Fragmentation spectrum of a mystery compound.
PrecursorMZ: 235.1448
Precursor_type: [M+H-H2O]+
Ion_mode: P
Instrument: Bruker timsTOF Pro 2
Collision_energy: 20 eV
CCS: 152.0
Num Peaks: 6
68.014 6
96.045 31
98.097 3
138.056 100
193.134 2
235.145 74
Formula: C13H20N2O3
Groups: amide, alcohol
Smiles: CCc1noc(C)c1C(=O)N(C)CC1(CO)CC1
